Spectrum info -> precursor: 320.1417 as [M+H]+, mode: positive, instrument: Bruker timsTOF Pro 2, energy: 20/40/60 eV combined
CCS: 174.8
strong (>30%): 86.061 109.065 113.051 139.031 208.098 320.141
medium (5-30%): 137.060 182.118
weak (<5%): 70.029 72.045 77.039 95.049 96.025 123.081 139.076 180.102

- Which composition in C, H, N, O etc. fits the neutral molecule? C16H18FN3O3
- In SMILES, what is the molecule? CCc1ccc(C2COCCN2C(=O)Nc2ccncc2F)o1
